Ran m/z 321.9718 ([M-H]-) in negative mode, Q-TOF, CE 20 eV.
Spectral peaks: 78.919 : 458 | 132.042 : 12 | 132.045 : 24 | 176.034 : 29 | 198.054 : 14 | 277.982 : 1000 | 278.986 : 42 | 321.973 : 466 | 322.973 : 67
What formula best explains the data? C13H10BrNO4
Write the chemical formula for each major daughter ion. 277.982 C12H9BrNO2-; 78.919 Br-
What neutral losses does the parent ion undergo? CO2 (carbon dioxide) to 277.982
Key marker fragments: 78.919 = bromide
Annotation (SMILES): Cc1ccc(NC(=O)c2ccc(Br)o2)cc1C(=O)O
